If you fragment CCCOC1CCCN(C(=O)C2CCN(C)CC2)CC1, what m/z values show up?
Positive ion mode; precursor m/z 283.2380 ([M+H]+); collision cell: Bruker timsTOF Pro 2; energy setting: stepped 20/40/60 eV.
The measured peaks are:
Large	283.2390,126.0920
Medium	108.0813,98.0969,93.0579
Small	98.0606,96.0814,70.0662
